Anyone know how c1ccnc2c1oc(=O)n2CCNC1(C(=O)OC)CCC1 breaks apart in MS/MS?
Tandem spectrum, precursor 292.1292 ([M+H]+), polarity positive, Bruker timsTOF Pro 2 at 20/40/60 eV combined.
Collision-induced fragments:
232.1086 1000
163.0510 269
292.1294 260
119.0612 196
92.0501 110
78.0341 100
96.0815 100
124.0765 91
260.1033 77
137.0353 50
135.0562 42
113.0603 37
274.1188 36
81.0337 30
156.1022 22
CCS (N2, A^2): 164.7
